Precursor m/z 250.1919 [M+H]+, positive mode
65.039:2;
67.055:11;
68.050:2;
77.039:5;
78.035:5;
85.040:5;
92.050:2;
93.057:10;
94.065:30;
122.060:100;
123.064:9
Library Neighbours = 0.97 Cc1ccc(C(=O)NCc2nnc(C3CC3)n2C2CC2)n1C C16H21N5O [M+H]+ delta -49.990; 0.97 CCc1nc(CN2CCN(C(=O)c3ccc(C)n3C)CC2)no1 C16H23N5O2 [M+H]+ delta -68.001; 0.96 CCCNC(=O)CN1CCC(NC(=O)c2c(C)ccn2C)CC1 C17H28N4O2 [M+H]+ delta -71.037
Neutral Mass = 249.1841
Candidate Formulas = C14H23N3O (+2.1 ppm), C11H24FN3O2 (-2.5 ppm), C12H28NO2P (-4.6 ppm), C13H28ClNO (-5.3 ppm), C7H20FN9 (+8.2 ppm)
Formula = C14H23N3O
Fragments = 122.060 C7H8NO+, 94.065 C6H8N+, 93.057 C6H7N+, 78.035 C5H4N+, 77.039 C6H5+, 67.055 C5H7+
Smiles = CCCN(C(=O)c1ccc(C)n1C)C1CCNC1
Instrument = Bruker timsTOF Pro 2
Collision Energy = 60 eV
Ccs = 161.7
